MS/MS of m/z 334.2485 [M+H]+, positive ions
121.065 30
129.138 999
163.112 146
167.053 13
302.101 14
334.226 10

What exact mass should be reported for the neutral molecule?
333.2416
Anyone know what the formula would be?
C19H31N3O2
Structural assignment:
CC(C)Oc1ccc(C(C)NC(=O)N2CCN(C(C)C)CC2)cc1
Instrument:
Orbitrap ID-X
CE:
NCE 15
